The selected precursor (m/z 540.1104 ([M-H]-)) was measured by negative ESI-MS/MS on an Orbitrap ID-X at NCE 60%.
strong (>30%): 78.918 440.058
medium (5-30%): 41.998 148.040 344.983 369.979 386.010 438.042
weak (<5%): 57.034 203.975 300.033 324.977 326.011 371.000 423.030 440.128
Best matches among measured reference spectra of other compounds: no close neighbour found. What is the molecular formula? C27H26BrF2N3O2. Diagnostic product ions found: 41.998 = cyanate. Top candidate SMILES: CC(C)(C)OC(=O)N1CC2(CC2)CC1c1ncc(-c2ccc3c(c2)C(F)(F)c2cc(Br)ccc2-3)[nH]1.
